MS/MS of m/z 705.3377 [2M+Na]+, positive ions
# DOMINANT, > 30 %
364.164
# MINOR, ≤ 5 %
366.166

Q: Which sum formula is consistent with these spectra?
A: C19H23N3O3
Q: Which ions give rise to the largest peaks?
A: 364.164 C19H23N3NaO3+
Q: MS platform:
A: Bruker timsTOF Pro 2
Q: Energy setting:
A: 40 eV
Q: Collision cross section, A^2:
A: 256.8
